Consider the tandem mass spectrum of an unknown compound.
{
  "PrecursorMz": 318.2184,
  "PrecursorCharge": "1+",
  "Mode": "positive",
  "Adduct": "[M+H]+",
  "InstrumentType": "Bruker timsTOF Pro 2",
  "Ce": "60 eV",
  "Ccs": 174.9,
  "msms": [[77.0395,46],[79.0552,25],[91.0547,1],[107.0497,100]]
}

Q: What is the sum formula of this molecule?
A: C18H27N3O2
Q: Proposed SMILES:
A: NC(=O)NC1CCN(Cc2ccccc2OC2CCCC2)CC1
